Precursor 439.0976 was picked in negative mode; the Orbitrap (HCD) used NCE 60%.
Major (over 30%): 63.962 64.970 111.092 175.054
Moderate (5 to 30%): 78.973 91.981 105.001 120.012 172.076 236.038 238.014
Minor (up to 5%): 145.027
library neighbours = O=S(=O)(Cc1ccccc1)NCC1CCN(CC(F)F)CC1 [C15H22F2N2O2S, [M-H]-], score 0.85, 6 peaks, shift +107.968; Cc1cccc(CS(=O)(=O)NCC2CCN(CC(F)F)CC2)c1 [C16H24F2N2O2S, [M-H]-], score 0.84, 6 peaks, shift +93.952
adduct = [M-H]-
candidate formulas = C17H23F3N2O4S2 (-0.6 ppm), C20H25O7PS (-2.2 ppm), C12H26FN2O10PS (+4.3 ppm); 157 CHNOPSFCl formulas within 5 ppm
formula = C17H23F3N2O4S2
fragments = 111.092 C6H11N2-, 105.001 C3H5O2S-, 91.981 CH2NO2S-, 64.970 HO2S-, 63.962 O2S-
groups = sulfonamide; benzene ring; piperidine; trifluoromethyl
smiles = C1(S(=O)(=O)N2CCC(CNS(=O)(=O)Cc3ccc(C(F)(F)F)cc3)CC2)CC1
